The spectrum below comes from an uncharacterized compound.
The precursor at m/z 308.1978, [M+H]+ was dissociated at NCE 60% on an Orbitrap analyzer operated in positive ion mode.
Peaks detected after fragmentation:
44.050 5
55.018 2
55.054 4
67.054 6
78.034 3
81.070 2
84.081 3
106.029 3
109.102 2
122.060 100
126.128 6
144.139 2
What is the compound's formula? C16H25N3O3. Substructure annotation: alcohol; methoxy; urea; pyridine. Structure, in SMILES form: COc1ccc(CNC(=O)N2CCC(O)CC(C)(C)C2)nc1.
